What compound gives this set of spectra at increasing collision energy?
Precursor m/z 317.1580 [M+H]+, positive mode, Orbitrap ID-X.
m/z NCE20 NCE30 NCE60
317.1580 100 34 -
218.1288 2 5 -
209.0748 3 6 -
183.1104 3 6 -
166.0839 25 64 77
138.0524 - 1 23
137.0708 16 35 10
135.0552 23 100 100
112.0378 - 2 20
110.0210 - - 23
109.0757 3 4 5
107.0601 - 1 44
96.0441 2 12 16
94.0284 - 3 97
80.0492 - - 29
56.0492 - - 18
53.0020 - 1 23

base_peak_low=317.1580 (C14H20F3N4O+); base_peak_high=135.0552 (C7H7N2O+)
FRAGMENTS	166.0839 C7H11F3N+, 138.0524 C5H7F3N+, 137.0708 C7H9N2O+, 135.0552 C7H7N2O+, 110.0210 C3H3F3N+, 107.0601 C6H7N2+, 96.0441 C5H6NO+, 80.0492 C5H6N+
FORMULA	C14H19F3N4O
SMILES	Cc1ncc(C(=O)NC2CCCN(CC(F)(F)F)C2)c(C)n1
